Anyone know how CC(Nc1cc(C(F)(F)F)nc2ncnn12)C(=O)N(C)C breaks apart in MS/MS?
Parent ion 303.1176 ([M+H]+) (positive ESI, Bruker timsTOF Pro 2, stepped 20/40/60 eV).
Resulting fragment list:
dominant [over 30%]: m/z 303.118 [C11H14F3N6O+]	230.065 [C8H7F3N5+]
intermediate [5 to 30%]: m/z 204.052	203.054	183.049	162.028	72.081 [C4H10N+]
minor [up to 5%]: m/z 90.016
